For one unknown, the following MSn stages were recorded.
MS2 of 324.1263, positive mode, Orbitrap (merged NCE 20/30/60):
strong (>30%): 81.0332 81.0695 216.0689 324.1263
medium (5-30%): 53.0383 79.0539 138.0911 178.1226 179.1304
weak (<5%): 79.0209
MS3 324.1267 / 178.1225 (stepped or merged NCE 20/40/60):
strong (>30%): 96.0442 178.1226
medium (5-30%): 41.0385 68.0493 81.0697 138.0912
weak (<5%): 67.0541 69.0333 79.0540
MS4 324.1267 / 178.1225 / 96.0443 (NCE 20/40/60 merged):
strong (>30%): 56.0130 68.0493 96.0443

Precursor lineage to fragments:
C16H22NO4S+, minus C5H6O3S gives C11H16NO+, minus C6H10 gives C5H6NO+
Q: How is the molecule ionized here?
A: [M+H]+
Q: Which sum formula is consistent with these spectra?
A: C16H21NO4S
Q: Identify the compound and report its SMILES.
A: O=C(C1CC=CCC1)N1CCC(S(=O)(=O)Cc2ccco2)C1
